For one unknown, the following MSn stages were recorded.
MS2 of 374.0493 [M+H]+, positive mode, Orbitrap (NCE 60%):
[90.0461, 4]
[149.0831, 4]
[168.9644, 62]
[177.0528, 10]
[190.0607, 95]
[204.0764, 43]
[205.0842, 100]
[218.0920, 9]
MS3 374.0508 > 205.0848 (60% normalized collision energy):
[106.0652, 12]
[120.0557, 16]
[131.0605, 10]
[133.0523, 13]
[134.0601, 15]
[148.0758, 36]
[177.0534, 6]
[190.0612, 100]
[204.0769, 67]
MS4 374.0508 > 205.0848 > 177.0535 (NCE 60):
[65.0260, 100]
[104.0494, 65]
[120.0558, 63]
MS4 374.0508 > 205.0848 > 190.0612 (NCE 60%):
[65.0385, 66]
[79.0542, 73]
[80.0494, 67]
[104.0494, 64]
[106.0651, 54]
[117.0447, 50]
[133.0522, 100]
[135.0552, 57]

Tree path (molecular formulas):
C17H17BrN3O2+ -(C7H6Br)-> C10H11N3O2+ -(C2H4)-> C8H7N3O2+
C17H17BrN3O2+ -(C7H6Br)-> C10H11N3O2+ -(CH3)-> C9H8N3O2+
1. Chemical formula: C17H16BrN3O2
2. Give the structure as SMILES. n12[nH]c(=O)c(Cc3cccc(Br)c3)c1[nH]c1c(c2=O)CCCC1
